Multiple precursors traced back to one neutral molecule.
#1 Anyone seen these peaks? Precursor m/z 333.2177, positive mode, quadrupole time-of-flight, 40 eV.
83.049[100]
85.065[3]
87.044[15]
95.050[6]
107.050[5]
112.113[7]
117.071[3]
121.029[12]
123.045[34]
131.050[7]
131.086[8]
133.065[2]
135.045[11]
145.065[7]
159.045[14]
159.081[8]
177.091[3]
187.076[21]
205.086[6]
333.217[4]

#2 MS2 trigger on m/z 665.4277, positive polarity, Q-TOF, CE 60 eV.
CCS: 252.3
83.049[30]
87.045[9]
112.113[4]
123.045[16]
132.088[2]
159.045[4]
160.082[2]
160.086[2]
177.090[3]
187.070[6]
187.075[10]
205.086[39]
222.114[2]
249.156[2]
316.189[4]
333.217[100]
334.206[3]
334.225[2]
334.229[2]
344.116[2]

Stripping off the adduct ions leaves 332.2104 from 333.2177 as [M+H]+, 332.2102 from 665.4277 as [2M+H]+.
FORMULA: C19H28N2O3
FRAGMENTS: from the [2M+H]+ precursor, 333.217 C19H29N2O3+, 205.086 C12H13O3+, 187.075 C12H11O2+, 123.045 C7H7O2+, 83.049 C5H7O+
SMILES: CC(N)C1CCCN(C(=O)c2ccccc2OCC2CCCO2)C1
